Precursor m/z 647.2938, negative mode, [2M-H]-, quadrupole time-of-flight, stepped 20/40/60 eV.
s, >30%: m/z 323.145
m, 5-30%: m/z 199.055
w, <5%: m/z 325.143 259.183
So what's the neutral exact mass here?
324.1508
Write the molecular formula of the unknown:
C16H24N2O3S
Compound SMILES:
CCc1ccc(NC(=O)CC2CCCCC2)cc1S(N)(=O)=O
